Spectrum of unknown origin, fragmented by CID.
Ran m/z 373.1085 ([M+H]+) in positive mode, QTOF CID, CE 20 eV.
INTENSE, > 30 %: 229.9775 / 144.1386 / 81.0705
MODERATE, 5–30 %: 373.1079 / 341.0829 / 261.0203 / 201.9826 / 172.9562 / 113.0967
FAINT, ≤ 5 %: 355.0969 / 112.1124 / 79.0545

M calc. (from [M+H]+): 373.1085 - 1.0073 = 372.1012 Da
Neutral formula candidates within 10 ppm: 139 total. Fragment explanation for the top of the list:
C11H19F2N4O6P +0.5 ppm, 86%
C9H21F4N4O3PS +1.1 ppm, 78%
C17H22Cl2N2O3 +1.3 ppm, 86%
C16H22ClN2O4P +1.8 ppm, 86%
C12H21FN2O8S +2.6 ppm, 79%
Result: C17H22Cl2N2O3 (+1.3 ppm, RDBE 7). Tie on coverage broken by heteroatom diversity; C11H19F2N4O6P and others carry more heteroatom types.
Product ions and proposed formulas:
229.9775 C9H6Cl2NO2+, loss of C8H17NO
201.9826 C8H6Cl2NO+, loss of C9H17NO2
144.1386 C8H18NO+, loss of C9H5Cl2NO2
113.0967 C7H13O+, loss of C10H10Cl2N2O2
81.0705 C6H9+, loss of C11H14Cl2N2O3
Substructure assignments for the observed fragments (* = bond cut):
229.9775 *C(=O)CNC(=O)c1ccc(Cl)c(Cl)c1
201.9826 *CNC(=O)c1ccc(Cl)c(Cl)c1
144.1386 *N(C)C1CCC(OC)CC1
113.0967 *C1CCC(OC)CC1
Identified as COC1CCC(N(C)C(=O)CNC(=O)c2ccc(Cl)c(Cl)c2)CC1 (molecular formula C17H22Cl2N2O3).
